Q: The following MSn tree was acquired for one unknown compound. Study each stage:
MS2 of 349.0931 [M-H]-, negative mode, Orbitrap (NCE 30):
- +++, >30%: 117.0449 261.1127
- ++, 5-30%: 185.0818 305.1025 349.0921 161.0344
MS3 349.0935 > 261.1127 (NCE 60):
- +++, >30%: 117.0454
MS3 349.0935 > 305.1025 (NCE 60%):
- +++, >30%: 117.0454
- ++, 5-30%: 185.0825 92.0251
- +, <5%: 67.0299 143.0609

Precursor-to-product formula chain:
C18H13N4O4- -(C2O4)-> C16H13N4-
C18H13N4O4- -(CO2)-> C17H13N4O2-
FORMULA	C18H14N4O4
SMILES	O=C(O)c1cccc(Nc2nccc(Nc3ccc(C(=O)O)cc3)n2)c1
